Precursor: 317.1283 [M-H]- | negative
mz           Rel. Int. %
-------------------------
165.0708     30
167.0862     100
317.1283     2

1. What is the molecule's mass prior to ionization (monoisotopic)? 318.1368
2. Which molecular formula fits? C20H18N2O2
3. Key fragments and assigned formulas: 167.0862 C13H11-; 165.0708 C13H9-
4. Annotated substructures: amide; methoxy; benzene ring; pyridine
5. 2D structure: COc1ccc(NC(=O)C(c2ccccc2)c2ccccc2)cn1
6. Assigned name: N-(6-methoxypyridin-3-yl)-2,2-diphenylacetamide
7. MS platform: Orbitrap ID-X, MSn scans merged into one pseudo-MS2
8. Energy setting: merged NCE 15/20/40/60
